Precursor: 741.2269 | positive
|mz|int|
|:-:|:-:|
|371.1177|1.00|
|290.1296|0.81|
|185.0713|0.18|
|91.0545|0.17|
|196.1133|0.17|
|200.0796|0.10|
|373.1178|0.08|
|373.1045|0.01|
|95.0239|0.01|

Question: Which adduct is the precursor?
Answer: [2M+H]+
Question: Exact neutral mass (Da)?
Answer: 370.1100
Question: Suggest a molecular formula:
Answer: C18H18N4O3S
Question: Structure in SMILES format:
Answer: NS(=O)(=O)Cc1ccc(NC(=O)c2cnn(Cc3ccccc3)c2)cc1
Question: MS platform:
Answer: Bruker timsTOF Pro 2
Question: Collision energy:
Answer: 40 eV
Question: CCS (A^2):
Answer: 261.2
